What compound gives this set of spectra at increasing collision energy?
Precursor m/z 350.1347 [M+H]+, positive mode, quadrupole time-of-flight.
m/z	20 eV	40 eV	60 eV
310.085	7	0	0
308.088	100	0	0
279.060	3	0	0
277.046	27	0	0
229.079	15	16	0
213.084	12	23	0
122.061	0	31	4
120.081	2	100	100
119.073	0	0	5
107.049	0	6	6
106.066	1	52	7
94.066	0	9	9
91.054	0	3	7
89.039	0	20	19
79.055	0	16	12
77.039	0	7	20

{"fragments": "308.088 C11H16F2N3O3S+; 277.046 C10H11F2N2O3S+; 213.084 C10H11F2N2O+; 89.039 C7H5+; 79.055 C6H7+; 77.039 C6H5+", "formula": "C14H21F2N3O3S", "smiles": "CC(C)N(C)S(=O)(=O)c1ccc(CNC(=O)NCC(F)F)cc1"}
